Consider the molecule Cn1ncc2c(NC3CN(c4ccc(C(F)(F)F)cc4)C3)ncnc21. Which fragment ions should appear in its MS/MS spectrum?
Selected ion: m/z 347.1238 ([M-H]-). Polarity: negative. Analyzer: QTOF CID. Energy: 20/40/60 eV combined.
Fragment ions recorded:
347.124 / 0.414 | 327.118 / 0.033 | 186.079 / 0.100 | 174.079 / 0.124 | 160.038 / 1.000
158.046 / 0.030 | 148.065 / 0.062 | 147.068 / 0.127 | 145.028 / 0.031 | 140.031 / 0.025
132.044 / 0.032 | 91.030 / 0.029
